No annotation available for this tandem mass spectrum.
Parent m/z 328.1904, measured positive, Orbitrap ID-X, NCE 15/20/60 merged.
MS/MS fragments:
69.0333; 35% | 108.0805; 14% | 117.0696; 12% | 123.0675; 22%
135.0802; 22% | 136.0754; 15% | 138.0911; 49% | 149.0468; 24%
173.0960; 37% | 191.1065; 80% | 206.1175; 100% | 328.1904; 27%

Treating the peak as [M+H]+ leaves a neutral of 328.1904 - 1.0073 = 327.1831 Da.
The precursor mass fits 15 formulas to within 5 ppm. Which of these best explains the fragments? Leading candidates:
C20H25NO3 -1.0 ppm, 100%
C14H26N5O2P +2.2 ppm, 100%
C13H22FN7O2 +3.7 ppm, 100%
Result: C20H25NO3 (-1.0 ppm, RDBE 9). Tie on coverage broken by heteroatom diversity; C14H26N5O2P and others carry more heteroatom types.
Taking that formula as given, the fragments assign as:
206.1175 C12H16NO2+, loss of C8H10O
191.1065 C12H15O2+, loss of C8H11NO
173.0960 C12H13O+, loss of C8H13NO2
138.0911 C8H12NO+, loss of C12H14O2
69.0333 C4H5O+, loss of C16H21NO2
Which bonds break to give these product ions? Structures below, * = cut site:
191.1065 *C(=O)CCCOc1ccc(CC)cc1
138.0911 *Nc1cc(C)ccc1OC
69.0333 *CCCC(*)=O
Structure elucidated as CCc1ccc(OCCCC(=O)Nc2cc(C)ccc2OC)cc1; its formula is C20H25NO3.
